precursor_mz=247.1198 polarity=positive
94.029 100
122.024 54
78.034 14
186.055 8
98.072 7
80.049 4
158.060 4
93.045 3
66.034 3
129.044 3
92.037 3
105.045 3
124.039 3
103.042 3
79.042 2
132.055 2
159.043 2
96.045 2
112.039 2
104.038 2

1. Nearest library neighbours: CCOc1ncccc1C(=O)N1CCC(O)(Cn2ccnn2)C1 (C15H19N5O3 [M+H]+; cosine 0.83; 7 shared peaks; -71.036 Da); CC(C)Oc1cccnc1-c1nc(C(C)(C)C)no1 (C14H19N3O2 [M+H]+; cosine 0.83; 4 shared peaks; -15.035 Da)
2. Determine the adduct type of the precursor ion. [M+H]+
3. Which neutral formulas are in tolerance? C7H17F3N4S (-0.3 ppm), C12H14N4O2 (+3.4 ppm), C11H19ClN2O2 (-4.0 ppm), C12H22OS2 (+5.3 ppm), C11H18O6 (+8.9 ppm); 11 CHNOPSFCl formulas within 10 ppm
4. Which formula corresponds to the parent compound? C12H14N4O2
5. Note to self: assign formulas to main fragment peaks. 122.024 C6H4NO2+, 94.029 C5H4NO+, 78.034 C5H4N+
6. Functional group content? amide; pyridine; pyrazole
7. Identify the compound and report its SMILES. CCOc1ncccc1C(=O)Nc1ccn(C)n1
8. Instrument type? Bruker timsTOF Pro 2
9. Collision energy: 60 eV
